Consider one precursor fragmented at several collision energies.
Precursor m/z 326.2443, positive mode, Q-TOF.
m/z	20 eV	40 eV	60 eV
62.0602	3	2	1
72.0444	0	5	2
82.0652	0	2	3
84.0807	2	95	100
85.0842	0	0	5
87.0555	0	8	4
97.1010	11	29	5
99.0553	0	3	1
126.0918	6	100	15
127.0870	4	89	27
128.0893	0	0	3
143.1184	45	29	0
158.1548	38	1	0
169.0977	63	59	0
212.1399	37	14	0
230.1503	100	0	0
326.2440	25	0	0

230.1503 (C10H20N3O3+) rules the low-energy spectrum, and 84.0807 (C5H10N+) rules the high-energy one.
{"adduct": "[M+H]+", "fragments": "230.1503 C10H20N3O3+; 212.1399 C10H18N3O2+; 169.0977 C8H13N2O2+; 158.1548 C9H20NO+; 143.1184 C7H15N2O+; 127.0870 C6H11N2O+; 126.0918 C7H12NO+; 97.1010 C7H13+", "formula": "C17H31N3O3", "smiles": "CC(=O)N1CCC(NC(=O)NCCOC2CCCCC2C)CC1"}
